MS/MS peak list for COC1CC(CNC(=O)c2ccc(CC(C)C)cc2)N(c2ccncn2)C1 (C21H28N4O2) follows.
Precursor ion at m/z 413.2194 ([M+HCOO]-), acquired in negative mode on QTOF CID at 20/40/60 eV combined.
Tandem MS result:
strong (>30%): 367.2134 [C21H27N4O2-]
medium (5-30%): 176.1086 [C11H14NO-] 146.0727 [C8H8N3-] 335.1887 [C20H23N4O-]
weak (<5%): 368.2070
CCS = 223.1
